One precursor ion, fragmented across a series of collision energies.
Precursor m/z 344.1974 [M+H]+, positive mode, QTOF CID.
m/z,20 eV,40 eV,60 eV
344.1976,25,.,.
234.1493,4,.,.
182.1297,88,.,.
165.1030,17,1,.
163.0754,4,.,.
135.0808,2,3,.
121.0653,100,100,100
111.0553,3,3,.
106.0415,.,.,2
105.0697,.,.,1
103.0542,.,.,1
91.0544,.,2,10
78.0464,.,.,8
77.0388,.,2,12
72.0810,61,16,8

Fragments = 182.1297 C9H16N3O+; 165.1030 C9H13N2O+; 121.0653 C8H9O+; 91.0544 C7H7+; 77.0388 C6H5+; 72.0810 C4H10N+
Formula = C19H25N3O3
Smiles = COc1ccc(CCC(=O)NC(c2nc(C3CC3)no2)C(C)C)cc1
Name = N-[1-(3-cyclopropyl-1,2,4-oxadiazol-5-yl)-2-methylpropyl]-3-(4-methoxyphenyl)propanamide
